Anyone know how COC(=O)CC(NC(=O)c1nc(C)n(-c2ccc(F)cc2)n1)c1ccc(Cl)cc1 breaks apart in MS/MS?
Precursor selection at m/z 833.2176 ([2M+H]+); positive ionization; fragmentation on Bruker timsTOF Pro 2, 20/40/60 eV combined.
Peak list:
abundant (>30%): m/z 417.112 [C20H19ClFN4O3+] 221.084
less abundant (5-30%): m/z 155.024
low abundance (<5%): m/z 204.053 155.028 155.021
